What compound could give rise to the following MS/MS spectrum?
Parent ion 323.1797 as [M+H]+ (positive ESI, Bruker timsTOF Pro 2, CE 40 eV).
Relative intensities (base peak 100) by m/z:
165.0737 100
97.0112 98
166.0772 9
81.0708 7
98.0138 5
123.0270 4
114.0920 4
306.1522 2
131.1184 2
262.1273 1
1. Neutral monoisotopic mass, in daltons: 322.1715
2. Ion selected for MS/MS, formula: C17H27N2O2S+
3. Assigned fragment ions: 165.0737 C10H13S+; 123.0270 C7H7S+; 114.0920 C6H12NO+; 97.0112 C5H5S+; 81.0708 C6H9+
4. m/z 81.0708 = C6H9+
5. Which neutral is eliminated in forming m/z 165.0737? C7H14N2O2
6. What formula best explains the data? C17H26N2O2S
7. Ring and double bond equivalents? 6
8. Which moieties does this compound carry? amide, primary amine, thiophene
9. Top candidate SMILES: NCC1CN(C(=O)C2(c3cccs3)CCCCC2)CCCO1
